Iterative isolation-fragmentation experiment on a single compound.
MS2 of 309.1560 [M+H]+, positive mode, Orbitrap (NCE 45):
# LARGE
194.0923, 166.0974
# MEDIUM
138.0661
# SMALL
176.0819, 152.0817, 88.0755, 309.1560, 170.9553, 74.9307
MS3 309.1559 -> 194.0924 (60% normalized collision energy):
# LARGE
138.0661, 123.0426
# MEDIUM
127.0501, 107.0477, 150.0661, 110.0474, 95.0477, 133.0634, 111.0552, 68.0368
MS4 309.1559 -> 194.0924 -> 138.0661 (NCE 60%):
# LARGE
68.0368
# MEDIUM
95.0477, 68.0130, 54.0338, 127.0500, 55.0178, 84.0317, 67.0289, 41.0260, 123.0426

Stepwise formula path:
C14H21N4O4+ -(C5H9NO2)-> C9H12N3O2+ -(C3H4O)-> C6H8N3O+
formula: C14H20N4O4
smiles: COc1cnc(N2CCOC(C(=O)N3CCOCC3)C2)nc1
name: 4-(5-methoxypyrimidin-2-yl)-2-(morpholine-4-carbonyl)morpholine
